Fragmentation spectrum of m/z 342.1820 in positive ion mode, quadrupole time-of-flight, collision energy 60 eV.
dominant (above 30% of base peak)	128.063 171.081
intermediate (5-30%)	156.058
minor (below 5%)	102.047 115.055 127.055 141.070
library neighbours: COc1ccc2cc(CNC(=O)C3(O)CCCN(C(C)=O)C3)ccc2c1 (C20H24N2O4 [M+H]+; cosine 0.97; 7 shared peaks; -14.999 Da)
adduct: [M+H]+
candidate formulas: C19H23N3O3 (+2.3 ppm), C16H30ClF2NS (-2.4 ppm), C14H32ClN3S2 (+6.2 ppm); 41 CHNOPSFCl formulas within 10 ppm
formula: C19H23N3O3
smiles: COc1ccc2cc(CNC(=O)C3CCCN(C(N)=O)C3)ccc2c1
